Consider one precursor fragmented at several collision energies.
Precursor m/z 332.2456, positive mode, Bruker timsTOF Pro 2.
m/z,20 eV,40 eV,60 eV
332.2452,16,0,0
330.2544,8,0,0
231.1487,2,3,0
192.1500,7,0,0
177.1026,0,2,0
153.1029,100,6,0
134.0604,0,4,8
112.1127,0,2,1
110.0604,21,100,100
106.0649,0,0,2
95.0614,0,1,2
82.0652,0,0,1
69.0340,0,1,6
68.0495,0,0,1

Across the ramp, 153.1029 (C8H13N2O+) is the base peak at the low end and 110.0604 (C6H8NO+) at the high end.
- Precursor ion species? [M+H]+
- Annotate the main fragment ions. 153.1029 C8H13N2O+, 110.0604 C6H8NO+
- What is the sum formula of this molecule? C18H29N5O
- In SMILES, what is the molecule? Cc1nc(CN(C)CC2CCCN(C)C2c2cnn(C)c2)oc1C
